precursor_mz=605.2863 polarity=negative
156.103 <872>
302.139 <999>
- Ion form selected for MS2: [2M-H]-
- Candidate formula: C17H21NO4
- Which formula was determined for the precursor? C34H41N2O8-
- Which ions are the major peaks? 302.139 C17H20NO4-; 156.103 C8H14NO2-
- Deduced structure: O=C(O)CCC1CCCN(C(=O)C2COc3ccccc32)C1
- Instrument: Bruker timsTOF Pro 2
- Collision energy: 20/40/60 eV combined
- CCS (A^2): 236.6
